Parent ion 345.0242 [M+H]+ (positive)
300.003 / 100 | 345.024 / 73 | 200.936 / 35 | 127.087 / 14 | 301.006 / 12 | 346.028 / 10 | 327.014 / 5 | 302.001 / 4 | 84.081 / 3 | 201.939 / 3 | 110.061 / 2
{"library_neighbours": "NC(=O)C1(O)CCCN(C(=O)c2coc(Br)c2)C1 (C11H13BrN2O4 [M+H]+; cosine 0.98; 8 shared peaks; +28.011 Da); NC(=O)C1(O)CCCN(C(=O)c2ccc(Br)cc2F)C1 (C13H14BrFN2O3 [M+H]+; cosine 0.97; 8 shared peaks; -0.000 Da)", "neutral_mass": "344.0172", "formula": "C13H14BrFN2O3", "fragments": "327.014 C13H13BrFN2O2+, 300.003 C12H12BrFNO2+, 200.936 C7H3BrFO+, 127.087 C6H11N2O+, 84.081 C5H10N+", "diagnostic_ions": "84.081 = tetrahydropyridinium (piperidine type)", "rdbe": "7", "smiles": "O=C(N)C1(O)CCCN(C(=O)c2ccc(Br)c(F)c2)C1", "instrument": "Bruker timsTOF Pro 2", "collision_energy": "20 eV", "ccs": "166.5"}
